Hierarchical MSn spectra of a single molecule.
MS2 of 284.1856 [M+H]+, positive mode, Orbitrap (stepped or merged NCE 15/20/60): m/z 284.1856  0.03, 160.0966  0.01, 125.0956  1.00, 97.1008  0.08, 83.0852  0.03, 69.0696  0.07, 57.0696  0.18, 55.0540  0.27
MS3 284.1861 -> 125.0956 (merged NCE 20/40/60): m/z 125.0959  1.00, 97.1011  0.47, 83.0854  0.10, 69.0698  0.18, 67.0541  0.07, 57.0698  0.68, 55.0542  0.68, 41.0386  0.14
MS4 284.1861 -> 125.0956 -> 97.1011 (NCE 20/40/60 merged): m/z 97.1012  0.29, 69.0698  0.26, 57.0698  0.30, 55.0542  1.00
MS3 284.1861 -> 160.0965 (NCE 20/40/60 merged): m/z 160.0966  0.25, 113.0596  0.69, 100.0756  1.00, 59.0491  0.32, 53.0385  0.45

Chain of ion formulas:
C15H26NO4+ -(C7H13NO3)-> C8H13O+ -(CO)-> C7H13+
C15H26NO4+ -(C8H12O)-> C7H14NO3+
1. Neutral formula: C15H25NO4
2. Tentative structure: COC(=O)C1(NC(=O)C2C(C)(C)C2(C)C)CCOCC1
3. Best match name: methyl 4-(2,2,3,3-tetramethylcyclopropaneamido)oxane-4-carboxylate
